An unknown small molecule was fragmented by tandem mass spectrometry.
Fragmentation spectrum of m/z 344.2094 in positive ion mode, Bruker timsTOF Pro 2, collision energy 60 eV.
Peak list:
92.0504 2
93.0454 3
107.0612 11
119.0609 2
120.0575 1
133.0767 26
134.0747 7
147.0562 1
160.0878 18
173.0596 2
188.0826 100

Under [M+H]+, neutral M equals 344.2094 - 1.0073 = 343.2021 Da.
Of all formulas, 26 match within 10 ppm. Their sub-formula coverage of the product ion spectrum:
C18H25N5O2 +3.8 ppm, 100%
C10H29N7O4S +5.7 ppm, 63%
C13H23F2N9 -6.8 ppm, 95%
C18H25N5O2 was retained as the molecular formula: +3.8 ppm, RDBE 9, best fragment agreement.
Main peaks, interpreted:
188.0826 C10H10N3O+, loss of C8H16N2O
160.0878 C9H10N3+, loss of C9H16N2O2
133.0767 C8H9N2+, loss of C10H17N3O2
107.0612 C6H7N2+, loss of C12H19N3O2
93.0454 C5H5N2+, loss of C13H21N3O2
Structural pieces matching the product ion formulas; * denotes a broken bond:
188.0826 *C(=O)c1c(C)nn2c(C)cc(C)nc12
160.0878 *c1c(C)nn2c(C)cc(C)nc12
Structure: c1(C)cc(C)n2nc(C)c(C(=O)NCC3CN(C4CC4)CCO3)c2n1 (C18H25N5O2).
Note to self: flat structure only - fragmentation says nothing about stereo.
